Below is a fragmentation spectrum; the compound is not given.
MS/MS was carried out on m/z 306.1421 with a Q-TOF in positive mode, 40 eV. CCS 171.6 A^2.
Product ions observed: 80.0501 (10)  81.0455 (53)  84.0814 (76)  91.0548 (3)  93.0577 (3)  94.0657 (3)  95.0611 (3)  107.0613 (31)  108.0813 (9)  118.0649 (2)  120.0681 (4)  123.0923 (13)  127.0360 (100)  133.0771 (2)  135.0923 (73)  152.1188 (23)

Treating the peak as [M+H]+ leaves a neutral of 306.1421 - 1.0073 = 305.1348 Da.
formula_candidates=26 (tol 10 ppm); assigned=C16H17F2N3O; error=+2.8 ppm; rdbe=9
Fragment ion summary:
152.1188 C8H14N3+, loss of C8H4F2O
127.0360 C7H5F2+, loss of C9H13N3O
120.0681 C7H8N2+, loss of C9H10F2NO
108.0813 C7H10N+, loss of C9H8F2N2O
84.0814 C5H10N+, loss of C11H8F2N2O; tetrahydropyridinium (piperidine type)
Possible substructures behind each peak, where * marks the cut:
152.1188 *N1CCCCC1c1cn[nH]c1
127.0360 *Cc1ccc(F)c(F)c1
120.0681 *CCCC(*)c1cn[nH]c1
84.0814 *C1CCCCN1*
Verdict: O=C(Cc1ccc(F)c(F)c1)N1CCCCC1c1cn[nH]c1 (formula C16H17F2N3O).
